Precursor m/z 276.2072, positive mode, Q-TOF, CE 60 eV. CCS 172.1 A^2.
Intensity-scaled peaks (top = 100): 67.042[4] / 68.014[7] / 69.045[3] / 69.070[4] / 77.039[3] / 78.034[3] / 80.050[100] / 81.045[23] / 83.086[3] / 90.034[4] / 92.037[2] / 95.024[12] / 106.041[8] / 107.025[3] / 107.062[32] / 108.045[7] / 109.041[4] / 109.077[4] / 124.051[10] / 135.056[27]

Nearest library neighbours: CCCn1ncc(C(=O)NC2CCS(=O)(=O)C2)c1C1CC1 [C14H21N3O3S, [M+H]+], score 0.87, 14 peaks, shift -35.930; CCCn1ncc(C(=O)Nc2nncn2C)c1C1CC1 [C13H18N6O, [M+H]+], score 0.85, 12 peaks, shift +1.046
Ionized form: [M+H]+
What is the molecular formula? C16H25N3O
Label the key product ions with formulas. 135.056 C7H7N2O+, 124.051 C5H6N3O+, 108.045 C6H6NO+, 107.062 C6H7N2+, 106.041 C5H4N3+, 95.024 C4H3N2O+, 81.045 C4H5N2+, 80.050 C5H6N+
Deduced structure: C(CCC)C1CCCC1NC(=O)c1c[nH]nc1C1CC1
